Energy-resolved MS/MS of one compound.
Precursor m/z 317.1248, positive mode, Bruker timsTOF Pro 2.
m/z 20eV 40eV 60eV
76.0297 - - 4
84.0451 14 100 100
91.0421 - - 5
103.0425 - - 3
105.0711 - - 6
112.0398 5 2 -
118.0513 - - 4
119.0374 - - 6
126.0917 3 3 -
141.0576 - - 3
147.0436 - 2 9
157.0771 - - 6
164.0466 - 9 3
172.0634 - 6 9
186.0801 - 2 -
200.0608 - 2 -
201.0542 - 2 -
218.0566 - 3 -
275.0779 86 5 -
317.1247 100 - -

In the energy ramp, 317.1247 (C15H17N4O4+) starts as the base peak and 84.0451 (C4H6NO+) ends as it.
adduct	[M+H]+
fragments	275.0779 C12H11N4O4+; 84.0451 C4H6NO+
formula	C15H16N4O4
smiles	CC(C)N1CC(c2nc(-c3ccc([N+](=O)[O-])cc3)no2)CC1=O
